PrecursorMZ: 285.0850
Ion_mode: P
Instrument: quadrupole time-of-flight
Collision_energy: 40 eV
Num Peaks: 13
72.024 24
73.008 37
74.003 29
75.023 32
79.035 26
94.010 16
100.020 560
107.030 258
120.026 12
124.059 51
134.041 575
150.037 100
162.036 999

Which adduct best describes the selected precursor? [M+H]+. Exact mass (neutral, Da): 284.0773. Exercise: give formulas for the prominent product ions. 150.037 C5H6F2NO2+; 134.041 C5H6F2NO+; 124.059 C4H8F2NO+; 100.020 C4H3FNO+; 73.008 C3H2FO+. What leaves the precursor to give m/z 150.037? C8H6FN. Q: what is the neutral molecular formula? C13H11F3N2O2. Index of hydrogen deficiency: 8. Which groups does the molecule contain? amide, alcohol, benzene ring, indole, aryl fluoride. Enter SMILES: O=C(c1cc2cc(F)ccc2[nH]1)N1CC(O)(C(F)F)C1.
